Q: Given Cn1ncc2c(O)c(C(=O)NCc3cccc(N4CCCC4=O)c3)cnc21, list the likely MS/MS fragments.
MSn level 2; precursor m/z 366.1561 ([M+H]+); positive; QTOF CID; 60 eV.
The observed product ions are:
s > 30 %: 91.054 [C7H7+] 118.065 [C8H8N+] 119.073 [C8H9N+] 131.074 [C9H9N+] 146.097 [C10H12N+] 174.091 [C11H12NO+]
m 5–30 %: 79.054 [C6H7+] 93.045 103.054 [C8H7+] 105.070 106.065 [C7H8N+] 108.056 [C5H6N3+] 117.057 [C8H7N+] 120.056 [C6H6N3+] 128.062 [C10H8+] 129.070 [C10H9+] 130.065 [C9H8N+] 132.080 [C9H10N+] 144.081 [C10H10N+] 176.046 [C8H6N3O2+]
CCS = 180.8
